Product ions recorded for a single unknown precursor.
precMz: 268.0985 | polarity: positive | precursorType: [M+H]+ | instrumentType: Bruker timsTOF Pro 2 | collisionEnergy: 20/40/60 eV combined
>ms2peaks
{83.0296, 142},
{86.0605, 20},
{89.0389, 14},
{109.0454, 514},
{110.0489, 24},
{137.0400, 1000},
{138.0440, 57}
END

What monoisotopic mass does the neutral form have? 267.0907
Molecular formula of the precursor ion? C13H15FNO4+
Give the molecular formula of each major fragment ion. 137.0400 C8H6FO+, 109.0454 C7H6F+
Give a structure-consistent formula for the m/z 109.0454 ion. C7H6F+
Identify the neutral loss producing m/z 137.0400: C5H9NO3
Any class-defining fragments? 109.0454 = fluorobenzyl
Based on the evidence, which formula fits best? C13H14FNO4
Compute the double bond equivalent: 7
Present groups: carboxylic acid, amide, benzene ring, morpholine, aryl fluoride
Deduced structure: Cc1cc(C(=O)N2CCOCC2C(=O)O)ccc1F
Proper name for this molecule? 4-(4-fluoro-3-methylbenzoyl)morpholine-3-carboxylic acid
